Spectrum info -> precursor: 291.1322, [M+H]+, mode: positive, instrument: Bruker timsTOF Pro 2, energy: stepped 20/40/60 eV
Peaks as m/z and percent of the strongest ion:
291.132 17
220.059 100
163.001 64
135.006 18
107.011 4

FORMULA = C13H17F3N2O2
SMILES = CN(CCN1CCCC1)C(=O)c1ccoc1C(F)(F)F
